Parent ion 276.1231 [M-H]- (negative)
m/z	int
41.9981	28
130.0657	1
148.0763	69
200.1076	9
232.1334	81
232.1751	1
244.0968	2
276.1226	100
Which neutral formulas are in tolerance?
C16H20FNS (+1.2 ppm), C6H18F3N7S (+2.6 ppm), C15H19NO4 (-3.7 ppm); 8 CHNOPSFCl formulas within 5 ppm
Formula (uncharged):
C15H19NO4
Label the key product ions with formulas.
232.1334 C14H18NO2-; 200.1076 C13H14NO-; 148.0763 C9H10NO-; 41.9981 CNO-
Are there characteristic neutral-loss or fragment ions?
41.9981 = cyanate
Groups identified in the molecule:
carboxylic acid; amide; methoxy; benzene ring; pyrrolidine
SMILES:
CCc1ccccc1C(=O)N1CCC(OC)(C(=O)O)C1
Proper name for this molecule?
1-(2-ethylbenzoyl)-3-methoxypyrrolidine-3-carboxylic acid
Instrument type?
Orbitrap ID-X
Energy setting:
NCE 20/30/60 merged
